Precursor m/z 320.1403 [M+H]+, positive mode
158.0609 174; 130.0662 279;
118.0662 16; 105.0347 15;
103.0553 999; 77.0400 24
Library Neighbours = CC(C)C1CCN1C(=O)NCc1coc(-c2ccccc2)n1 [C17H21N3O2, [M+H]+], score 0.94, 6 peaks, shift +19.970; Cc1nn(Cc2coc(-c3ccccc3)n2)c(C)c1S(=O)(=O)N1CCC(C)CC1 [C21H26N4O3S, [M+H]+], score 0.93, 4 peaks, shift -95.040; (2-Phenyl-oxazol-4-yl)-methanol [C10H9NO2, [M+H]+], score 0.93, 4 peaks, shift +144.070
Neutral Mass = 319.1321
Formula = C19H17N3O2
Fragments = 158.0609 C10H8NO+, 130.0662 C9H8N+, 103.0553 C8H7+
Rdbe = 13
Groups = amide; aniline nitrogen; benzene ring
Smiles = C1c2ccccc2N(Cc2coc(-c3ccccc3)n2)C1C(N)=O
Name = (2S)-1-[(2-phenyl-1,3-oxazol-4-yl)methyl]-2,3-dihydro-1H-indole-2-carboxamide
Instrument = Bruker timsTOF Pro 2
Collision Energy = 40 eV
Ccs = 174.3
